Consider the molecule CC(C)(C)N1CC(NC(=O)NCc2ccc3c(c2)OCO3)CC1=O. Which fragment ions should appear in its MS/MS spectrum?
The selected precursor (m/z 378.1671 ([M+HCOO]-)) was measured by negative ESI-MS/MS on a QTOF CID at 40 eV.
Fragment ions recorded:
121.0289: 0.10 [C7H5O2-]; 138.0920: 0.29 [C8H12NO-]; 193.0629: 1.00 [C9H9N2O3-]; 289.0844: 0.09
